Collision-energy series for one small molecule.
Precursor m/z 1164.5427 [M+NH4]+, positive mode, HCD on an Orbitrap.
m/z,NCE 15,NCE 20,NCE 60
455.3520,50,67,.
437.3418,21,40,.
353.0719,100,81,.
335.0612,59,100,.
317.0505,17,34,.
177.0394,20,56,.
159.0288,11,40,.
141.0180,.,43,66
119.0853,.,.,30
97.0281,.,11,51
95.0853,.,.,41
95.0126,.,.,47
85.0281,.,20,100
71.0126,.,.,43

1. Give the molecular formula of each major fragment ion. 455.3520 C30H47O3+; 437.3418 C30H45O2+; 119.0853 C9H11+; 97.0281 C5H5O2+; 95.0126 C5H3O2+; 85.0281 C4H5O2+; 71.0126 C3H3O2+
2. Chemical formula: C54H82O26
3. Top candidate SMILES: CC1OC(OC2C(OC3C(OC4C(OC5CCC6(C)C(CCC7(C)C6CC=C6C8CC(C)(C(=O)O)CCC8(C)CCC67C)C5(C)CO)OC(C(=O)O)C(O)C4O)OC(C(=O)O)C(O)C3O)OC(C(=O)O)C(O)C2O)C(O)C(O)C1O
